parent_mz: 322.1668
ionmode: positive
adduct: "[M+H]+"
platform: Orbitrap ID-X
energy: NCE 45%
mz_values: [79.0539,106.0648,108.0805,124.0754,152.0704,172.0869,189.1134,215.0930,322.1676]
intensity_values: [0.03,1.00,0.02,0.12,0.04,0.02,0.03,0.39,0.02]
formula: C18H19N5O
smiles: CCc1cccnc1C(=O)Nc1cccc(-c2nnc(C)n2C)c1
